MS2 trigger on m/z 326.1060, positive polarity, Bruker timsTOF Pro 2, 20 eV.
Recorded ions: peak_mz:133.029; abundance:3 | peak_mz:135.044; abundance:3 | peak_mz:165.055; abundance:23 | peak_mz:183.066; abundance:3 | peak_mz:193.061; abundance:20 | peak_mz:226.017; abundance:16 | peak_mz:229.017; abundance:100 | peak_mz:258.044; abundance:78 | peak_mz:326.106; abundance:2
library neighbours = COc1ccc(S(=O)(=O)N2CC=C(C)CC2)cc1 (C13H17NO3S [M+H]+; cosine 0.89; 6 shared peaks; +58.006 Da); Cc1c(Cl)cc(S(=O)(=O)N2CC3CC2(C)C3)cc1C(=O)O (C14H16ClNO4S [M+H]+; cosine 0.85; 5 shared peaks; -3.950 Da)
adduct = [M+H]+
formula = C15H19NO5S
smiles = COCc1cc(C(=O)O)cc(S(=O)(=O)N2CC=C(C)CC2)c1
